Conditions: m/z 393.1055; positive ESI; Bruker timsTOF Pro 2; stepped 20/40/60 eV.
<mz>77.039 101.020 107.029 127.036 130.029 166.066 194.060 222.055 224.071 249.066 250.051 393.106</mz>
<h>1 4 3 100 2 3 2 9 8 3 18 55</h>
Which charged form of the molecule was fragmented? [M+H]+. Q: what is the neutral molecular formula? C22H14F2N2O3. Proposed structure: O=C(NCc1cc(F)ccc1F)c1cccc(N2C(=O)c3ccccc3C2=O)c1. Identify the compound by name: N-[(2,5-difluorophenyl)methyl]-3-(1,3-dioxo-2,3-dihydro-1H-isoindol-2-yl)benzamide.
